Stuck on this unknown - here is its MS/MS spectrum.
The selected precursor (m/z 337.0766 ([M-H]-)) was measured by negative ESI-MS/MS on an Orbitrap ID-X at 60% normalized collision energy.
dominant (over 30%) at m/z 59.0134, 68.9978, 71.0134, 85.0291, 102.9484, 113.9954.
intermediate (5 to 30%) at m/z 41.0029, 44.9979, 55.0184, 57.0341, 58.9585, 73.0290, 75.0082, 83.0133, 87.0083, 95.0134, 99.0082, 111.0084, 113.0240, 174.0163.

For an [M-H]- ion, the uncharged species has mass 337.0766 + 1.0073 = 338.0839 Da.
Formula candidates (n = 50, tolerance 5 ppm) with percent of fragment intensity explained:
C11H13F3N4O5 +0.2 ppm, 88%
C13H19FO7S +1.0 ppm, 88%
C12H18O11 -3.1 ppm, 88%
Coverage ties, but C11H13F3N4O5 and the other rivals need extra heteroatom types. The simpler C12H18O11 is right (-3.1 ppm; RDBE 4).
MS2 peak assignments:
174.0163 C6H6O6-, loss of C6H11O5
113.9954 C4H2O4-, loss of C8H15O7
99.0082 C4H3O3-, loss of C8H14O8
85.0291 C4H5O2-, loss of C8H12O9
71.0134 C3H3O2-, loss of C9H14O9
68.9978 C3HO2-, loss of C9H16O9
59.0134 C2H3O2-, loss of C10H14O9; acetate or sugar cross-ring ion
These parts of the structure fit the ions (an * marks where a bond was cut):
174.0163 *OC1=C(O)C(C(O)CO)OC1=O
113.9954 *OC1=C(O)C(*)OC1=O
99.0082 *C1=C(O)C(*)OC1=O
59.0134 *C(O)CO
What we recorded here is ascorbyl glucoside, with formula C12H18O11 and SMILES O=C1OC(C(O)CO)C(O)=C1OC1OC(CO)C(O)C(O)C1O.
Classification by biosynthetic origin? Carbohydrates > Saccharides
